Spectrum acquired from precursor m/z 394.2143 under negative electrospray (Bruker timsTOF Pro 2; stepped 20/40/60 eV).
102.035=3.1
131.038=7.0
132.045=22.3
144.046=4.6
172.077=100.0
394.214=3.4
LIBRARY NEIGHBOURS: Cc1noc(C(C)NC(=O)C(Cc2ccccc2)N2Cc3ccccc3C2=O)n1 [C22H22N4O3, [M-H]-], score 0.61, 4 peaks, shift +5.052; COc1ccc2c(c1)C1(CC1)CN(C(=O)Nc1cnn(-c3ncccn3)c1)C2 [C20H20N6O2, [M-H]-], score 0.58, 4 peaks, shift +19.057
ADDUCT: [M-H]-
FORMULA: C23H29N3O3
FRAGMENTS: 172.077 C11H10NO-, 144.046 C9H6NO-, 132.045 C8H6NO-, 131.038 C8H5NO-, 102.035 C7H4N-
GROUPS: amide; lactam; benzene ring; piperidine
SMILES: CC1CCN(C(=O)CNC(=O)C2c3ccccc3C(=O)N2C2CC2)CC12CCC2
